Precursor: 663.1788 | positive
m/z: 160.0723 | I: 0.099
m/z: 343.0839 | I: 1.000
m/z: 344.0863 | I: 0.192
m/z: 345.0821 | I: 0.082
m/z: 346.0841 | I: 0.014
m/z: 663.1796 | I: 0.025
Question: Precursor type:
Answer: [2M+Na]+
Question: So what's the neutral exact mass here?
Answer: 320.0943
Question: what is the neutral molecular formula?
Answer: C14H16N4O3S
Question: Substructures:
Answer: sulfonamide, benzene ring
Question: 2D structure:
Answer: CC1CN(S(=O)(=O)c2ccc3c(c2)COC3)c2ncnn2C1
Question: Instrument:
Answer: Bruker timsTOF Pro 2
Question: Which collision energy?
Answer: stepped 20/40/60 eV
Question: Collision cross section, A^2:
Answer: 249.6
